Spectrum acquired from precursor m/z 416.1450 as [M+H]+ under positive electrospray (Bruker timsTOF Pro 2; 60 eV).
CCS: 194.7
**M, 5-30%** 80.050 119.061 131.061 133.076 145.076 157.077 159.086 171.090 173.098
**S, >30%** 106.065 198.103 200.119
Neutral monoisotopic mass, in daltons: 415.1366
Parent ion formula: C21H23FN3O3S+
Assign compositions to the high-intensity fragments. 200.119 C12H14N3+; 198.103 C12H12N3+; 157.077 C10H9N2+; 145.076 C9H9N2+
Fragment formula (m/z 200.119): C12H14N3+
Name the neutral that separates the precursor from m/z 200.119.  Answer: C9H9FO3S
What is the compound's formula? C21H22FN3O3S
Equivalents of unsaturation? 12
Structural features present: aniline nitrogen; sulfonamide; benzene ring; pyrazole; aryl fluoride
What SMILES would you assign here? CC(C)Oc1ccc(F)cc1S(=O)(=O)Nc1cc(C2CC2)nn1-c1ccccc1
